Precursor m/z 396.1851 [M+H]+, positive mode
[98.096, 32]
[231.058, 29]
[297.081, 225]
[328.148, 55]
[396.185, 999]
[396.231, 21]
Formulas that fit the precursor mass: C21H25N5OS (-0.4 ppm), C17H31Cl2F4N (+2.2 ppm), C22H26N3O2P (+3.9 ppm), C19H32Cl2FNO2 (-4.0 ppm); 44 CHNOPSFCl formulas within 5 ppm. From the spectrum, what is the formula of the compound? C21H25N5OS. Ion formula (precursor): C21H26N5OS+. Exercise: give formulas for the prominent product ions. 328.148 C18H22N3OS+; 297.081 C15H13N4OS+; 98.096 C6H12N+. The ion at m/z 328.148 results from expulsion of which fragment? C3H4N2. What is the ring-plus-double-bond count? 12. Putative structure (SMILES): CC1CCCN(Cc2csc(NC(=O)c3cccc(Cn4ccnc4)c3)n2)C1. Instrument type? Orbitrap ID-X. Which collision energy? NCE 20.
